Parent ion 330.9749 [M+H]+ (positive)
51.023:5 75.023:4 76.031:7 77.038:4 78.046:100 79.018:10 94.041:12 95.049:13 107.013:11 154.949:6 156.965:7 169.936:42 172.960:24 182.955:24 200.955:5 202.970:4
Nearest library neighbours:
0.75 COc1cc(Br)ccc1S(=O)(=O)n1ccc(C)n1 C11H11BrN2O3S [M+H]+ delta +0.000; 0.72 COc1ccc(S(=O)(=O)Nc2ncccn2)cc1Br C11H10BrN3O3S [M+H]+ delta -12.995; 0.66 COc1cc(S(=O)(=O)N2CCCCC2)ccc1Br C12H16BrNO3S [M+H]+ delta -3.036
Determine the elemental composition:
C11H11BrN2O3S
Label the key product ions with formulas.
172.960 C6H6BrO+, 169.936 C6H3BrO+, 78.046 C6H6+
Diagnostic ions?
77.038 = phenyl
Identify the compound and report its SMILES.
COc1cc(S(=O)(=O)n2ccc(C)n2)ccc1Br
MS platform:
Orbitrap ID-X
Collision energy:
NCE 60%
